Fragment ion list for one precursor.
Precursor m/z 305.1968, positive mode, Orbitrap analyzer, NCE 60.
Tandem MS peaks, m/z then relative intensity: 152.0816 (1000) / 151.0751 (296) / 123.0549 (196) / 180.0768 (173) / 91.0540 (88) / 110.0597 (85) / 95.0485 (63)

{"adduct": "[M+H]+", "formula": "C16H24N4O2", "smiles": "CCc1cc(=O)n(CC(=O)NCCC2=CCCCC2)c(N)n1"}
